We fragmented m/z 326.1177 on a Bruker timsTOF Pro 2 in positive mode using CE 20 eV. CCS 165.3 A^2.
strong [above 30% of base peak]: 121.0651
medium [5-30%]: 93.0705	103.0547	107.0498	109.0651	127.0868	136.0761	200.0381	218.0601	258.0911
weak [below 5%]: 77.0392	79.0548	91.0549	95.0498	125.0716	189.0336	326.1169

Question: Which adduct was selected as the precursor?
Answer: [M+H]+
Question: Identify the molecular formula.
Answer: C14H19N3O4S
Question: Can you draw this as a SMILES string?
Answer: CCc1cc(CNS(=O)(=O)N2CCCC2c2ccco2)on1
Question: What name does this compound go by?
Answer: N-[(3-ethyl-1,2-oxazol-5-yl)methyl]-2-(furan-2-yl)pyrrolidine-1-sulfonamide
